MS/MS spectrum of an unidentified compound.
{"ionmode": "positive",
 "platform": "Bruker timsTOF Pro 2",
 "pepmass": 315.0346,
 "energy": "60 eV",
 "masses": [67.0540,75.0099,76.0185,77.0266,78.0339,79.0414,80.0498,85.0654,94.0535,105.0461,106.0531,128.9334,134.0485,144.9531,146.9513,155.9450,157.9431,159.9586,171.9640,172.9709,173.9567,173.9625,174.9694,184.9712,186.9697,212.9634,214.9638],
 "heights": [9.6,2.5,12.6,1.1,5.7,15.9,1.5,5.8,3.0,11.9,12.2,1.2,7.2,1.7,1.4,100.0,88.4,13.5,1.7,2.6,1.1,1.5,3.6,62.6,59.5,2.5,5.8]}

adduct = [M+H]+
neutral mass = 314.0266
precursor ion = C12H16BrN2O3+
fragments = 184.9712 C6H6BrN2+, 155.9450 C5H3BrN+, 106.0531 C6H6N2+, 79.0414 C5H5N+, 76.0185 C5H2N+
formula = C12H15BrN2O3
rdbe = 6
groups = amide, pyridine, aryl bromide
smiles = O=C(COCC1CCCO1)Nc1ccc(Br)cn1
name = N-(5-bromopyridin-2-yl)-2-[(oxolan-2-yl)methoxy]acetamide
